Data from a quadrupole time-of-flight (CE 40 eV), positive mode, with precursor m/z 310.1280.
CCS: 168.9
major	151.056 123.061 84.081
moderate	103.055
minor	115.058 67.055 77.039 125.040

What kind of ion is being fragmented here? [M+H]+. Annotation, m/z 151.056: C9H8FO+. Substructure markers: 77.039 = phenyl. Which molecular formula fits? C16H20FNO2S. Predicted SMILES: CSC1(CNC(=O)C2COc3cc(F)ccc3C2)CCC1.
